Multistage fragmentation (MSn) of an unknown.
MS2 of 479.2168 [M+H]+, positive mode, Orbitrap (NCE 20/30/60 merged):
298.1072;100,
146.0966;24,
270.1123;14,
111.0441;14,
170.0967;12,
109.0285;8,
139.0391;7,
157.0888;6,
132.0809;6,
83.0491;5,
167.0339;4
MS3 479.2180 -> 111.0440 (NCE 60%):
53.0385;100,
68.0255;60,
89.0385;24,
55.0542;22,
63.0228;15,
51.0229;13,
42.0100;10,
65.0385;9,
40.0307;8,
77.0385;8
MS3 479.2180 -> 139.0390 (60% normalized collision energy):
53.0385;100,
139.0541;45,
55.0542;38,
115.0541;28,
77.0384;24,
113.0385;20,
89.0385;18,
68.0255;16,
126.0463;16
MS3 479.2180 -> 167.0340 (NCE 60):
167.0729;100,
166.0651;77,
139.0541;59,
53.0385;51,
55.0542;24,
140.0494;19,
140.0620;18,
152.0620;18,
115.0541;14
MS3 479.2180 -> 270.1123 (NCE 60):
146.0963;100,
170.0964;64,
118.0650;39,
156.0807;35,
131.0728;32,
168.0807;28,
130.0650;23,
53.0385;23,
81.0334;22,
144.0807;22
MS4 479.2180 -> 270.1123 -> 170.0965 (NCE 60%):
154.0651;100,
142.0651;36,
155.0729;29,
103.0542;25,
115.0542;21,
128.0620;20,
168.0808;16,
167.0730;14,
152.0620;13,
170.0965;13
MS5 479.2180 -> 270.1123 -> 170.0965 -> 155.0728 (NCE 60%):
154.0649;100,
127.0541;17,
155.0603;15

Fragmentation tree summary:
C27H31N2O6+ -(C21H24N2O4)-> C6H7O2+
C27H31N2O6+ -(C20H24N2O3)-> C7H7O3+
C27H31N2O6+ -(C19H24N2O2)-> C8H7O4+
C27H31N2O6+ -(C11H15NO3)-> C16H16NO3+ -(C4H4O3)-> C12H12N+ -(CH3)-> C11H9N+
Question: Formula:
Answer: C27H30N2O6
Question: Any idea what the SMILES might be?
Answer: c1(CN2c3ccccc3CC2C)cc(=O)c(OCC(=O)NCCc2ccc(OC)c(OC)c2)co1
